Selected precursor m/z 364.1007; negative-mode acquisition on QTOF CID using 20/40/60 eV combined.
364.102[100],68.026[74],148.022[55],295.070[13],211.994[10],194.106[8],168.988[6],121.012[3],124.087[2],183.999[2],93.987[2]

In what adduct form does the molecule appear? [M-H]-. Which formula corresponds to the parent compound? C16H20ClN5OS. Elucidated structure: O=C(NC1CCCc2sc(Cl)cc21)N1CCCC(n2cncn2)C1.
